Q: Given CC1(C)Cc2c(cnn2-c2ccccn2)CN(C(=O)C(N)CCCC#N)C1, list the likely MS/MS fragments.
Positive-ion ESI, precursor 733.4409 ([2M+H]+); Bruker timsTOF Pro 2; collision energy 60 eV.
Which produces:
97.077 (124), 172.089 (595), 226.135 (61), 228.149 (38), 231.160 (30), 243.160 (973), 258.137 (31), 367.223 (999)
CCS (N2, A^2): 267.3
